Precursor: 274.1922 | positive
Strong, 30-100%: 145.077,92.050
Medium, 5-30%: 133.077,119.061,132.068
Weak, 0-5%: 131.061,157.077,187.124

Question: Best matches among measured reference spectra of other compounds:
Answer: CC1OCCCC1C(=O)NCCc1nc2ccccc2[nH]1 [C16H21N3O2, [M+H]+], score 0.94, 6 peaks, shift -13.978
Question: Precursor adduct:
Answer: [M+H]+
Question: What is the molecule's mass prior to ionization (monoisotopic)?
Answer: 273.1841
Question: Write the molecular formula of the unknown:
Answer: C16H23N3O
Question: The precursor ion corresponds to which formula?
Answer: C16H24N3O+
Question: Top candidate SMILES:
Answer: c1cccc2nc(CCNC(=O)CCC)n(CCC)c12
Question: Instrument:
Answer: Bruker timsTOF Pro 2
Question: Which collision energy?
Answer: 60 eV
Question: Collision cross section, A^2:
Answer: 167.4
